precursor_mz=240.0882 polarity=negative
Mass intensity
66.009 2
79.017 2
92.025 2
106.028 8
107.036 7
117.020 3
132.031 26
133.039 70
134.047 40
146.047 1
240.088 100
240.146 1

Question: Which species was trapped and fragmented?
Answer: [M-H]-
Question: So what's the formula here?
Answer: C12H11N5O
Question: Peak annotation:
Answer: 134.047 C5H4N5-; 133.039 C5H3N5-; 132.031 C5H2N5-; 117.020 C5HN4-
Question: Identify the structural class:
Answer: Imidazopyrimidines / Purines and purine derivatives
Question: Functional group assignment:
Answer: phenol, benzene ring, imidazole, pyrimidine
Question: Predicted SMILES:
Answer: Oc1cccc(CNc2ncnc3nc[nH]c23)c1
Question: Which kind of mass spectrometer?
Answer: Orbitrap ID-X
Question: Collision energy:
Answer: NCE 20/45/60 merged
